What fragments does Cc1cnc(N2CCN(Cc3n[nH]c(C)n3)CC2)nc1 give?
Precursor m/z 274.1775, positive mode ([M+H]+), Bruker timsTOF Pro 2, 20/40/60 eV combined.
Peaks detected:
82.0658 | 5; 93.0455 | 16; 94.0658 | 7; 96.0565 | 8; 109.0766 | 6; 110.0721 | 12; 122.0720 | 4; 134.0719 | 7; 136.0875 | 100; 139.0983 | 10; 147.0797 | 5; 160.0875 | 4; 162.1031 | 40; 176.1062 | 6; 191.1296 | 86; 274.1783 | 49
